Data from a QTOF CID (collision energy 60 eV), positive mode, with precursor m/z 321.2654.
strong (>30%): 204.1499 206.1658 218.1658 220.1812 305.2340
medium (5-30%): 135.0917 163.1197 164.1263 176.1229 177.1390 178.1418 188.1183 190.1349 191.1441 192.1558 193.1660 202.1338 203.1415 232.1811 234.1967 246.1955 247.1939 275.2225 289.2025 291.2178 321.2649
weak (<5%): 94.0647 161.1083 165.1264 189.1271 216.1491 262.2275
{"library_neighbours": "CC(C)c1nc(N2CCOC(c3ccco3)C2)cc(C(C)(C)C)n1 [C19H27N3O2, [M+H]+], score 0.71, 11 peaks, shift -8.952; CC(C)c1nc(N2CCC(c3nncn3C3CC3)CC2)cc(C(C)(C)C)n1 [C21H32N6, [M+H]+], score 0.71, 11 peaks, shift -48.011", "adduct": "[M+H]+", "neutral_mass": "320.2576", "formula": "C18H32N4O", "groups": "alcohol, tertiary amine, piperazine, pyrimidine", "smiles": "CC(C)(C)c1cc(N2CCN(CCO)CC2)nc(C(C)(C)C)n1"}
